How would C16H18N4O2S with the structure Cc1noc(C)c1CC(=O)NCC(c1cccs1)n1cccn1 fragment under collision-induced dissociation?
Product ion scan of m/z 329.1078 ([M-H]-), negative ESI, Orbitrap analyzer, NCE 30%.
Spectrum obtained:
mass/charge  Int. %  annotation
41.9980  25  CNO-
67.0295  68  C3H3N2-
69.0340  4
79.0296  2  C4H3N2-
82.9954  45  C4H3S-
110.0604  7  C6H8NO-
153.0659  23  C7H9N2O2-
163.0325  100  C8H7N2S-
329.1050  7  C16H17N4O2S-
